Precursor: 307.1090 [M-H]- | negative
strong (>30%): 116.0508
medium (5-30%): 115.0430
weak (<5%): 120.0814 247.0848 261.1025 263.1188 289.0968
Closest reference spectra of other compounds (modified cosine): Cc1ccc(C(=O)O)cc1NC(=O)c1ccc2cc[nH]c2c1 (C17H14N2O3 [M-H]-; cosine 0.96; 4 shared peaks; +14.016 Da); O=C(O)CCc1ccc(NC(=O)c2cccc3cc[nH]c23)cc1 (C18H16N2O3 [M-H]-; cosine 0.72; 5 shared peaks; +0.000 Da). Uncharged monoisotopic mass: 308.1161. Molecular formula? C18H16N2O3. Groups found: carboxylic acid; amide; benzene ring; indole. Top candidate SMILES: O=C(O)CCc1ccc(NC(=O)c2ccc3cc[nH]c3c2)cc1. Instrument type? Bruker timsTOF Pro 2. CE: 40 eV. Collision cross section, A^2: 168.4.
